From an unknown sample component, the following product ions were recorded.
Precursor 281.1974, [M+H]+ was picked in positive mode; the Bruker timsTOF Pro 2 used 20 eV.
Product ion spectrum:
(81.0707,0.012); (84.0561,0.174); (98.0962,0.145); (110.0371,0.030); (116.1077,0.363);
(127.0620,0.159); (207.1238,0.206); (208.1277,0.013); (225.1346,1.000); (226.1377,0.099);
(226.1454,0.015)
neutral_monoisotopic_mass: 280.1899. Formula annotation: C14H24N4O2. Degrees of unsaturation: 5. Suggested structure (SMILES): CC(C)(C)n1nccc1NC(=O)NC1CCCCC1O. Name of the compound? 3-(1-tert-butyl-1H-pyrazol-5-yl)-1-(2-hydroxycyclohexyl)urea.
